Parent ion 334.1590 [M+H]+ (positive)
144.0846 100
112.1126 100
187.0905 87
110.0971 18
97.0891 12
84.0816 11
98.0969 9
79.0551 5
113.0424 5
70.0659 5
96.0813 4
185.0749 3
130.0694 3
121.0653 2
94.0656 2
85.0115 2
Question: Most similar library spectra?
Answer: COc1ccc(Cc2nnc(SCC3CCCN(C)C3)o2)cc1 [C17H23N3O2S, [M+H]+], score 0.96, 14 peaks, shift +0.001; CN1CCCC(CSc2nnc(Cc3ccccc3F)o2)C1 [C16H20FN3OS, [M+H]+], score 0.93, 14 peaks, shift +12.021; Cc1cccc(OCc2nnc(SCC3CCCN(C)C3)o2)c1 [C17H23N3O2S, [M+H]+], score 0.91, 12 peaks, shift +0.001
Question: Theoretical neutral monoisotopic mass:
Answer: 333.1511
Question: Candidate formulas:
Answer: C17H23N3O2S (+1.9 ppm), C12H24ClN7S (+4.4 ppm), C10H23F3N5O2P (-7.3 ppm); 47 CHNOPSFCl formulas within 10 ppm
Question: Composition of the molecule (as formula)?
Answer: C17H23N3O2S
Question: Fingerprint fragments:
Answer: 84.0816 = tetrahydropyridinium (piperidine type)
Question: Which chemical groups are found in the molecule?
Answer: methoxy; tertiary amine; thioether; benzene ring; piperidine
Question: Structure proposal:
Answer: COc1ccccc1Cc1nnc(SCC2CCCN(C)C2)o1
Question: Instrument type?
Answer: Bruker timsTOF Pro 2
Question: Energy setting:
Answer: 40 eV
Question: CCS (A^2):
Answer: 181.4
